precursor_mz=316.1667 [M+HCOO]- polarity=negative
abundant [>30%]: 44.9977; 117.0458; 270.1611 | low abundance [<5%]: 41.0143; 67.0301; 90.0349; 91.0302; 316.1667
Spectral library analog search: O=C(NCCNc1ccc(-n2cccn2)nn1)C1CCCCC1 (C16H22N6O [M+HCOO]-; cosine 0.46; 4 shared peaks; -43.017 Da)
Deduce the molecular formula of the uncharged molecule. C16H21N3O
Losses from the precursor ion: CH2O2 (formic acid from the adduct) to 270.1611
Anyone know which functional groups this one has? amide, pyridine, imidazole
Name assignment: N-(4,4-dimethylcyclohexyl)imidazo[1,5-a]pyridine-6-carboxamide
Can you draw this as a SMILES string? CC1(C)CCC(NC(=O)c2ccc3cncn3c2)CC1
Instrument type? Orbitrap ID-X, MSn scans merged into one pseudo-MS2
Energy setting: NCE 15/20/40/60 merged
